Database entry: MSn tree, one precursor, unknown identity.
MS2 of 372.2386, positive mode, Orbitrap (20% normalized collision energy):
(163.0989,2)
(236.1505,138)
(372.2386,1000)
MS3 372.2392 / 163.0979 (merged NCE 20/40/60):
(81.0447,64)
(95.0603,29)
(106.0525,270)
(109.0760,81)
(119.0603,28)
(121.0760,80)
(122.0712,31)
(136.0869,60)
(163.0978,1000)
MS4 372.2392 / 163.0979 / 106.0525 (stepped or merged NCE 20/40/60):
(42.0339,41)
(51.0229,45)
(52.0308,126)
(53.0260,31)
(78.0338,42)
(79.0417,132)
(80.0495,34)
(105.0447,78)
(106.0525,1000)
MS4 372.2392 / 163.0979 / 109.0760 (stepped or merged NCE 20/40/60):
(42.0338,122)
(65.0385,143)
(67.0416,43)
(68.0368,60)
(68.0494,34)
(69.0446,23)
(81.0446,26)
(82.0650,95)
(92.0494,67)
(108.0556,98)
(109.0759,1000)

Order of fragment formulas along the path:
C20H30N5O2+, minus C12H19NO2 gives C8H11N4+, minus C2H5N2 gives C6H6N2+
C20H30N5O2+, minus C12H19NO2 gives C8H11N4+, minus C2H2N2 gives C6H9N2+
Precursor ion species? [M+H]+
Molecular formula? C20H29N5O2
Suggested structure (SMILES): Cc1nc(C(=O)N2CC=CCC23CCOCC3)nc(N2CCC(N)C2)c1C
